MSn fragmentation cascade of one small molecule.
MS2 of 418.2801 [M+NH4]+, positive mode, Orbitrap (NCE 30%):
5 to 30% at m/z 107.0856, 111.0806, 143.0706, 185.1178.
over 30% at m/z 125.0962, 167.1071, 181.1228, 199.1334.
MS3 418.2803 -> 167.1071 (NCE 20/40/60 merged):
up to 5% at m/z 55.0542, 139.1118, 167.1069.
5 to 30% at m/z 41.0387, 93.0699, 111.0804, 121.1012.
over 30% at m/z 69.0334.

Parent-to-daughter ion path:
C21H40NO7+ -(C11H25NO5)-> C10H15O2+
Question: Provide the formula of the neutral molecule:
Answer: C21H36O7
Question: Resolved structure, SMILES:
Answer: CCC(O)CC1CCC(C(C)C(=O)OC(C)CC2CCC(C(C)C(=O)O)O2)O1
Question: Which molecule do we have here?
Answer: Bonactin
Question: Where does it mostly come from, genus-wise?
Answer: Streptomyces
